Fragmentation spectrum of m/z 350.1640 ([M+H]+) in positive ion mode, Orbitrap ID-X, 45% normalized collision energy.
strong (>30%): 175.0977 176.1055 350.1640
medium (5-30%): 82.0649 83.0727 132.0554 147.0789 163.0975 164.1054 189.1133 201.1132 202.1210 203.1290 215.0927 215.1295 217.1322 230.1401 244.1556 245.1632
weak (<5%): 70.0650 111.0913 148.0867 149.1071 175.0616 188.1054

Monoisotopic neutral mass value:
349.1572
Deduce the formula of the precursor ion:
C16H24N5O2S+
For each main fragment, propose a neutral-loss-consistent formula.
244.1556 C13H18N5+; 230.1401 C12H16N5+; 201.1132 C11H13N4+; 176.1055 C9H12N4+; 175.0977 C9H11N4+; 132.0554 C7H6N3+; 83.0727 C5H9N+; 82.0649 C5H8N+
Propose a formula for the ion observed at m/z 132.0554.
C7H6N3+
Anyone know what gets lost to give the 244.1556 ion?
C3H6O2S
Based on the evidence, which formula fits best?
C16H23N5O2S
Rings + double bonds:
8
Functional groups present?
aniline nitrogen; sulfonamide; pyrrolidine; pyrazole; pyrimidine
Output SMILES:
Cc1cc(N2CCC(N(C)S(=O)(=O)C3CC3)C2)n2nc(C)cc2n1
What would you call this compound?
N-(1-{2,5-dimethylpyrazolo[1,5-a]pyrimidin-7-yl}pyrrolidin-3-yl)-N-methylcyclopropanesulfonamide
